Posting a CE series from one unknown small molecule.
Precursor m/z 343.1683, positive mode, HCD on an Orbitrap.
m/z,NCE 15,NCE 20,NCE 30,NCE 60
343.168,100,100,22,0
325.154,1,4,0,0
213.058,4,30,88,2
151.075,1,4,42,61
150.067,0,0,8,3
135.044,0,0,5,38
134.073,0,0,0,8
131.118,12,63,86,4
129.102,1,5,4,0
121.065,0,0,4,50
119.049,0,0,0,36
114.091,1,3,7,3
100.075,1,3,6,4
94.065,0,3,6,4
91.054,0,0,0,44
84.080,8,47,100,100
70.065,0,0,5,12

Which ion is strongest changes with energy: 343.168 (C16H27N2O4S+) at the low end, 84.080 (C5H10N+) at the high end.
- PRECURSOR_TYPE: [M+H]+
- Dominant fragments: 213.058 C10H13O3S+; 131.118 C6H15N2O+; 91.054 C7H7+; 84.080 C5H10N+; 70.065 C4H8N+
- Which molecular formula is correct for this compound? C16H26N2O4S
- Annotated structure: COc1cc(C(C)NCC2(O)CCN(C)C2)ccc1S(C)(=O)=O
